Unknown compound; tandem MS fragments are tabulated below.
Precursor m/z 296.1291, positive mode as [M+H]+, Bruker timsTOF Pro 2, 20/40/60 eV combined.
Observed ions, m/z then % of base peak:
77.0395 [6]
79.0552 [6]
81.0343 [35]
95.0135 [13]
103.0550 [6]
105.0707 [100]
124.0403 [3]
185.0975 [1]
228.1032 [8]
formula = C18H17NO3
smiles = c1cc(C)ccc1CN(Cc1ccco1)C(=O)c1ccco1
name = N-[(furan-2-yl)methyl]-N-[(4-methylphenyl)methyl]furan-2-carboxamide
